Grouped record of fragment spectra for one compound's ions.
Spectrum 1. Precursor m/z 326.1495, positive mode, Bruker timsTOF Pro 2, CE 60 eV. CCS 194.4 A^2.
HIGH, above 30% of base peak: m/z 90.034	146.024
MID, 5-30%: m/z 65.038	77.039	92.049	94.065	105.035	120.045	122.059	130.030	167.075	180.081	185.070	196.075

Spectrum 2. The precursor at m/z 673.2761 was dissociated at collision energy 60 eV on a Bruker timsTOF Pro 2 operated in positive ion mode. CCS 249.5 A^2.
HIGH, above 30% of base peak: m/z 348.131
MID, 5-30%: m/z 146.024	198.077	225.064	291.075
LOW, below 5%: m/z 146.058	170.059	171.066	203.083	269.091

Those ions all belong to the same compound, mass 325.1422 from 326.1495 as [M+H]+; 325.1434 from 673.2761 as [2M+Na]+.
{"formula": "C18H19N3O3", "fragments": "from the [2M+Na]+ precursor, 348.131 C18H19N3NaO3+, 291.075 C15H12N2NaO3+, 225.064 C11H10N2NaO2+, 146.024 C8H4NO2+", "smiles": "c1ccc(NC(=O)c2noc3c2CCCC3)c(C(=O)NC2CC2)c1"}
